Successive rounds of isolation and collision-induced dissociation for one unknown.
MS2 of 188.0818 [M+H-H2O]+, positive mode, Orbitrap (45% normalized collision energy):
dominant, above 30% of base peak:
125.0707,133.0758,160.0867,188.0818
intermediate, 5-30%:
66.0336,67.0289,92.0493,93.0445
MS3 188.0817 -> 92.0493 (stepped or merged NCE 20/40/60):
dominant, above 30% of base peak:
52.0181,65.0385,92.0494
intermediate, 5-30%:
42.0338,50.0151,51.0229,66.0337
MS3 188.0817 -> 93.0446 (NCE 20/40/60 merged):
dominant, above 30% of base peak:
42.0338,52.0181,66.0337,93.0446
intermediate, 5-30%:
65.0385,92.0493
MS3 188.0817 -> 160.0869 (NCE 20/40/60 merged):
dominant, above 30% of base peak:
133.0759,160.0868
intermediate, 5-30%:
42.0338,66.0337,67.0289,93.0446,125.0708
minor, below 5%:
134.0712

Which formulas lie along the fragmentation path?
C10H10N3O+ -(CO)-> C9H10N3+
- Formula: C10H11N3O2
- Candidate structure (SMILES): Cc1cc(C)n2nc(C)c(C(=O)O)c2n1
